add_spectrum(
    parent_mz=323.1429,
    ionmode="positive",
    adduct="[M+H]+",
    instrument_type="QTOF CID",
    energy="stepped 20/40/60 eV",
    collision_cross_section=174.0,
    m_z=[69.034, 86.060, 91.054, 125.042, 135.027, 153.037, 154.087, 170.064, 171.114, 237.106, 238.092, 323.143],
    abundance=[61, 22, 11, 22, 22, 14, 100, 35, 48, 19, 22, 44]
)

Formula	C16H22N2O3S
Smiles	O=C(CCCNC(=O)C1CC1)NCC1OCCc2sccc21
Name	4-(cyclopropylformamido)-N-({4H,6H,7H-thieno[3,2-c]pyran-4-yl}methyl)butanamide
